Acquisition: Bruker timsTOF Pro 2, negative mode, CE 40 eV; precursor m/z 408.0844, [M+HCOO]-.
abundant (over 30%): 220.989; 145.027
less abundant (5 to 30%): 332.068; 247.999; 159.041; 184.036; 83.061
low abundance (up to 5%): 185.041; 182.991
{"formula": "C14H16F3N3O3S", "smiles": "c1(CO)nnc(S(=O)(=O)Cc2ccccc2C(F)(F)F)n1CCC"}
